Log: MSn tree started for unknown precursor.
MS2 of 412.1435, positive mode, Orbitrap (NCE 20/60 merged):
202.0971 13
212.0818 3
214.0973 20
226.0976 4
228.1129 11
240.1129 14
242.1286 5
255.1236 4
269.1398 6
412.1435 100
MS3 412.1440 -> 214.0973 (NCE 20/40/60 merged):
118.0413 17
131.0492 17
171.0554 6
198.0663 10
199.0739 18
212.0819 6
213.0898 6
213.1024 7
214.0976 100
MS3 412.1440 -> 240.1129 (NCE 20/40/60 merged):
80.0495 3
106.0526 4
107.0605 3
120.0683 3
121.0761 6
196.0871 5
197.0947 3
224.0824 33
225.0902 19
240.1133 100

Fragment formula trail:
C20H22N5O3S+ -(C8H10N2O2S)-> C12H12N3O+
C20H22N5O3S+ -(C6H8N2O2S)-> C14H14N3O+
Fragmented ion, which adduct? [M+H]+
Give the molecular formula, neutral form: C20H21N5O3S
Q: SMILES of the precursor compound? COc1ccccc1-c1ccc(N2CCN(S(=O)(=O)c3cccnc3)CC2)nn1
